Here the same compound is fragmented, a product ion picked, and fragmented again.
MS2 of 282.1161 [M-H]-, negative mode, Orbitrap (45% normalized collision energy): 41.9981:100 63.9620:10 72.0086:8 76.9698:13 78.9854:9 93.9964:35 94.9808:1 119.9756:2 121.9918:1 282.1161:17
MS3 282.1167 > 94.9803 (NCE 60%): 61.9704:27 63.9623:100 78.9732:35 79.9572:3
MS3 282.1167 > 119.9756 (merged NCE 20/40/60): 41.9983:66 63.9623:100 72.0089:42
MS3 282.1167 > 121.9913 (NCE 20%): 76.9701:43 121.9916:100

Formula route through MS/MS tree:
C14H20NO3S- -(C12H18)-> C2H2NO3S-
C14H20NO3S- -(C12H16)-> C2H4NO3S-
formula	C14H21NO3S
class	Prenol lipids / Monoterpenoids
name	reparixin
smiles	CC(C)Cc1ccc(C(C)C(=O)NS(C)(=O)=O)cc1
